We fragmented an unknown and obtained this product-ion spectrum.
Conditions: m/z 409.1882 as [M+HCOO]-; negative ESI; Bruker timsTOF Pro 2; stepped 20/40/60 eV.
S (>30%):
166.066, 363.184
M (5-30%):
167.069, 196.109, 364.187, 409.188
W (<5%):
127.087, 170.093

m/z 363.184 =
C21H23N4O2-
Molecular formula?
C21H24N4O2
What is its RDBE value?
12
Can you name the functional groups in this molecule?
lactam, urea, benzene ring, indole
Which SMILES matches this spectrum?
CN1CC(NC(=O)NCCn2c3ccccc3c3ccccc32)CCC1=O
